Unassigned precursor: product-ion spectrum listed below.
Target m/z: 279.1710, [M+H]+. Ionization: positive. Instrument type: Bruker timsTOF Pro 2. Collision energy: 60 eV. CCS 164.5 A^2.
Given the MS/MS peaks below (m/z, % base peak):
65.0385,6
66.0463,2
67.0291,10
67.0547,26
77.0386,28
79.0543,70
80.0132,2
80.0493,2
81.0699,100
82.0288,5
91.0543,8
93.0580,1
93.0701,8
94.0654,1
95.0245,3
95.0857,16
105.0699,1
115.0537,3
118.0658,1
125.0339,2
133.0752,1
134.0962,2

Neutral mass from [M+H]+: 279.1710 - 1.0073 = 278.1637 Da.
formula_candidates=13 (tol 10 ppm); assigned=C15H22N2O3; error=+2.4 ppm; rdbe=6
Proposed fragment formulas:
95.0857 C7H11+, loss of C8H12N2O3
93.0701 C7H9+, loss of C8H14N2O3
81.0699 C6H9+, loss of C9H14N2O3
79.0543 C6H7+, loss of C9H16N2O3
77.0386 C6H5+, loss of C9H18N2O3
67.0547 C5H7+, loss of C10H16N2O3
67.0291 C3H3N2+, loss of C12H20O3
Annotation: COCc1nocc1C(=O)N1CCCC1C1CCCC1, C15H22N2O3
